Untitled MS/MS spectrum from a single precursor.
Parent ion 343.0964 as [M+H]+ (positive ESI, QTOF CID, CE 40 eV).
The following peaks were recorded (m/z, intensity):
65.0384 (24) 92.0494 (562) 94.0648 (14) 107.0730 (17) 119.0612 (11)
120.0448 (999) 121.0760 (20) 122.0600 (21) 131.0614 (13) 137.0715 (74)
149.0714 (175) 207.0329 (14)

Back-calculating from [M+H]+, 343.0964 - 1.0073 yields a neutral mass of 342.0891 Da.
Formula: C17H15ClN4O2, +2.3 ppm, RDBE 12 (one of 101 candidates at 10 ppm).
Fragment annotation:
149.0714 C8H9N2O+, loss of C9H7ClN2O
137.0715 C7H9N2O+, loss of C10H7ClN2O
120.0448 C7H6NO+, loss of C10H10ClN3O
92.0494 C6H6N+, loss of C11H10ClN3O2
Structural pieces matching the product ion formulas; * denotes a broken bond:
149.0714 *CNC(=O)c1ccc(C)nc1
137.0715 *NC(=O)c1ccc(C)nc1
120.0448 *C(=O)c1ccc(C)nc1
92.0494 *c1ccc(C)nc1
Solution: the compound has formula C17H15ClN4O2 and SMILES Cc1ccc(C(=O)NCCc2nc(-c3cccc(Cl)c3)no2)cn1.
